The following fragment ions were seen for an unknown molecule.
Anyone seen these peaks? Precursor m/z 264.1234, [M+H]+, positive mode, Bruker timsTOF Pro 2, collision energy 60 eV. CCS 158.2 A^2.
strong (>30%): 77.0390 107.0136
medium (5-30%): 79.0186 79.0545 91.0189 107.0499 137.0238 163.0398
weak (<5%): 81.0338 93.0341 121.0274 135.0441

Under [M+H]+, neutral M equals 264.1234 - 1.0073 = 263.1161 Da.
Got 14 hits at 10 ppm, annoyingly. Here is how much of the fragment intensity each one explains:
C7H17N7O2S -1.2 ppm, 48%
C14H17NO4 +1.4 ppm, 99%
C12H19F2NOS +2.2 ppm, 48%
C8H18N5O3P +5.3 ppm, 47%
C7H14FN7O3 +7.3 ppm, 47%
Formula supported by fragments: C14H17NO4, +1.4 ppm, RDBE 7.
Proposed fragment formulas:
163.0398 C9H7O3+, loss of C5H11NO
137.0238 C7H5O3+, loss of C7H13NO
107.0499 C7H7O+, loss of C7H11NO3
107.0136 C6H3O2+, loss of C8H15NO2
79.0545 C6H7+, loss of C8H11NO4
79.0186 C5H3O+, loss of C9H15NO3
77.0390 C6H5+, loss of C8H13NO4; phenyl
Assign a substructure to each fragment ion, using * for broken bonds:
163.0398 *C(=O)c1cccc2c1OCCO2
ID: CC1(O)CC(NC(=O)c2cccc3c2OCCO3)C1  FORMULA: C14H17NO4
